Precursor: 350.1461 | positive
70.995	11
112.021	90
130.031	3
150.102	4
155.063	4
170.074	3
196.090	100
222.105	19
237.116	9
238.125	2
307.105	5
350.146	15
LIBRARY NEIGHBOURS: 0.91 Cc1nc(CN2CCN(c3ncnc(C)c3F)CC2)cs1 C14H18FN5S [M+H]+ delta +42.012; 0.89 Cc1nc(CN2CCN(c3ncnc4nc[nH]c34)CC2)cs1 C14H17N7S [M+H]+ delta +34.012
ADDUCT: [M+H]+
CANDIDATE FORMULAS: C16H23N5S2 (-1.9 ppm), C12H23ClF3N3O3 (+2.3 ppm), C16H15N9O (-3.2 ppm), C17H26Cl2FNO (+3.7 ppm), C16H20FN5OS (+4.5 ppm); 33 CHNOPSFCl formulas within 5 ppm
FORMULA: C16H23N5S2
FRAGMENTS: 307.105 C14H19N4S2+; 237.116 C11H17N4S+; 222.105 C11H16N3S+; 196.090 C9H14N3S+; 170.074 C7H12N3S+; 155.063 C7H11N2S+; 150.102 C8H12N3+; 112.021 C5H6NS+
RDBE: 8
GROUPS: tertiary amine; thioether; piperazine; thiazole; pyrimidine
SMILES: CCc1cc(N2CCN(Cc3csc(C)n3)CC2)nc(SC)n1
NAME: 4-ethyl-6-{4-[(2-methyl-1,3-thiazol-4-yl)methyl]piperazin-1-yl}-2-(methylsulfanyl)pyrimidine
INSTRUMENT: Orbitrap ID-X
COLLISION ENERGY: NCE 45%
